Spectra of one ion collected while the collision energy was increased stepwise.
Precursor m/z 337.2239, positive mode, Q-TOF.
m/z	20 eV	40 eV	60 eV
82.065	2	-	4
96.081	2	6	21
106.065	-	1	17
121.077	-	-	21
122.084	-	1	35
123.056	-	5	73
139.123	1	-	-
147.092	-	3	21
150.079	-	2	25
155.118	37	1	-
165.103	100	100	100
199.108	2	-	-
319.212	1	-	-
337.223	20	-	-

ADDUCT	[M+H]+
FRAGMENTS	165.103 C9H13N2O+; 155.118 C8H15N2O+; 150.079 C8H10N2O+; 147.092 C9H11N2+; 123.056 C6H7N2O+; 122.084 C7H10N2+; 121.077 C7H9N2+; 106.065 C7H8N+
FORMULA	C17H28N4O3
SMILES	N(C)C(=O)CC1(O)CCCN(C(=O)c2cn(C)nc2C(C)(C)C)C1
